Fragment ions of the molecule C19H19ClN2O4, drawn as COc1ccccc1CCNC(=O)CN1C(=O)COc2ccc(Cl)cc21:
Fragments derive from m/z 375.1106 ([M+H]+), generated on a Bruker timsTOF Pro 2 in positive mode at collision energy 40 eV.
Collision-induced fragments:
strong (>30%): 135.0808 168.0215 196.0167
medium (5-30%): 105.0700 141.0102
